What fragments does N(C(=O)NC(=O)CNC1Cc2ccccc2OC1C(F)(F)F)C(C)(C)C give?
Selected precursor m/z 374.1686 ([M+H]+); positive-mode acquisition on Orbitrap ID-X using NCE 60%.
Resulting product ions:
M/Z        rel_int
---------------------
201.053    100.0
153.051    21.3
181.046    20.2
109.045    18.0
173.058    17.3
133.045    15.8
132.057    11.9
131.049    8.2
57.070     4.7
101.035    3.5
230.080    2.4
